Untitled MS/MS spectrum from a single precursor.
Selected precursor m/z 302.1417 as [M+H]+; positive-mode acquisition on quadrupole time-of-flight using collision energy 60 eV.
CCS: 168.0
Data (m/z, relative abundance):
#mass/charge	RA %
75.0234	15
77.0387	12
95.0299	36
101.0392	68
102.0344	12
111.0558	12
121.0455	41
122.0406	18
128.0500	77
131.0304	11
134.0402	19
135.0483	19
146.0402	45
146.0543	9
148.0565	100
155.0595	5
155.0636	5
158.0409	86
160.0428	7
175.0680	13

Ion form [M+H]+; neutral M computed as 302.1417 - 1.0073 = 301.1344.
Against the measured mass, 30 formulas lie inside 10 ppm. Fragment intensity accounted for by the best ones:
C15H16FN5O +1.8 ppm, 100%
C12H17F2N5O2 -2.0 ppm, 63%
C8H24N5O3PS +2.2 ppm, 64%
C13H21FN3O2P -3.7 ppm, 63%
C10H19N7O2S +7.7 ppm, 75%
m/z 95.0299 cannot arise from C10H19N7O2S, but from C15H16FN5O it is readily C6H4F+.
C15H16FN5O (+1.8 ppm, RDBE 10) gives the best fit to the product ions.
Which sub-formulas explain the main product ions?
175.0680 C10H8FN2+, loss of C5H9N3O
158.0409 C10H5FN+, loss of C5H12N4O
146.0402 C9H5FN+, loss of C6H12N4O
128.0500 C9H6N+, loss of C6H11FN4O
95.0299 C6H4F+, loss of C9H13N5O
77.0387 C6H5+, loss of C9H12FN5O; phenyl
75.0234 C6H3+, loss of C9H14FN5O
Formula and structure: C15H16FN5O; CCCc1nnc(NCc2c[nH]nc2-c2ccccc2F)o1
